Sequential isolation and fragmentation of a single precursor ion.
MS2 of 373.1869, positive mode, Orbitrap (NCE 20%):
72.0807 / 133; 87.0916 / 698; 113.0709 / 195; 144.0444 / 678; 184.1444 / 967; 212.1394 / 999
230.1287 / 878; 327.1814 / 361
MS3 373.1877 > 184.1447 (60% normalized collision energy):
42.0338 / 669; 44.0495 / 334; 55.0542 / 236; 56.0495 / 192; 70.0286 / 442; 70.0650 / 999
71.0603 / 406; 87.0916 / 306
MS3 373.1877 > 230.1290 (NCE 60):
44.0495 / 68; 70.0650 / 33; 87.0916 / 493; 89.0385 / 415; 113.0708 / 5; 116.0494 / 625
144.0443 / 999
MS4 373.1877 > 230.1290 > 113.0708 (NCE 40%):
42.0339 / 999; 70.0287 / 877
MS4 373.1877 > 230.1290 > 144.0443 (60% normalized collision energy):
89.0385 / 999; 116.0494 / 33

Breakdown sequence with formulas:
C19H25N4O4+ -(C10H7NO3)-> C9H18N3O+
C19H25N4O4+ -(C6H9NO3)-> C13H16N3O+ -(C8H7N)-> C5H9N2O+
C19H25N4O4+ -(C6H9NO3)-> C13H16N3O+ -(C4H10N2)-> C9H6NO+
ADDUCT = [M+H]+
FORMULA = C19H24N4O4
SMILES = CC(C)C(NC(=O)N1CCN(C(=O)c2cc3ccccc3[nH]2)CC1)C(=O)O
